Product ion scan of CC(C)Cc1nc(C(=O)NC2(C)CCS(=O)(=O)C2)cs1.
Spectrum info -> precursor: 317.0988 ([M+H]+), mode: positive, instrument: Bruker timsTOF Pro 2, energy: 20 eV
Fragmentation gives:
strong [above 30% of base peak] at m/z 168.048 [C8H10NOS+]; 317.099 [C13H21N2O3S2+].
medium [5-30%] at m/z 167.064 [C8H11N2S+]; 185.075 [C8H13N2OS+]; 186.063.
CCS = 172.7
